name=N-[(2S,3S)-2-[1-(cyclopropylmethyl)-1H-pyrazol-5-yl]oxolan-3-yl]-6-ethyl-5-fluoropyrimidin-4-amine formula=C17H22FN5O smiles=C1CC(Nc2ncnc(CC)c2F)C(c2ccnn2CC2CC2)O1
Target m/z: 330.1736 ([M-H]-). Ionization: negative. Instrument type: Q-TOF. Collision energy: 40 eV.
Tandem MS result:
67.030|7(C3H3N2-)  94.066|15  120.057|2(C6H6N3-)  121.077|10(C7H9N2-)  125.040|6  125.051|4(C6H6FN2-)  131.062|2  132.057|2(C7H6N3-)  133.077|5(C8H9N2-)  140.063|100(C6H7FN3-)  158.073|4(C9H8N3-)  180.095|3(C9H11FN3-)  200.095|2  227.081|4(C11H9N5O-)  282.136|2(C15H16N5O-)  330.173|7(C17H21FN5O-)
